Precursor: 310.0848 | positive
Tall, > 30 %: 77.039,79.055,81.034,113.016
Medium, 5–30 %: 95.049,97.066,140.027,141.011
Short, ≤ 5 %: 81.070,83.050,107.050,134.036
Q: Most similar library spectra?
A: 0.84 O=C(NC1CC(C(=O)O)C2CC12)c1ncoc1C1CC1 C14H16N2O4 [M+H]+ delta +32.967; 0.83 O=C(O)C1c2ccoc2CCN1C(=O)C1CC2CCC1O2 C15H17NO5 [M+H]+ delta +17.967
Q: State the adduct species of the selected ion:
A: [M+H]+
Q: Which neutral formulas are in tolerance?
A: C8H16ClN7O2S (+0.2 ppm), C15H16ClNO4 (+2.4 ppm), C9H18ClF2NO6 (-5.0 ppm), C10H17Cl2N5O2 (+5.2 ppm), C9H11N9O2S (+6.1 ppm); 56 CHNOPSFCl formulas within 10 ppm
Q: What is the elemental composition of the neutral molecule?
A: C15H16ClNO4
Q: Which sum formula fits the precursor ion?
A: C15H17ClNO4+
Q: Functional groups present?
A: carboxylic acid; amide; benzene ring; aryl chloride
Q: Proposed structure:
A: O=C(O)C(NC(=O)C1CC2CCC1O2)c1ccc(Cl)cc1
Q: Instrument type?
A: Bruker timsTOF Pro 2
Q: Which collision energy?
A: 60 eV
Q: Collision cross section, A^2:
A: 172.3
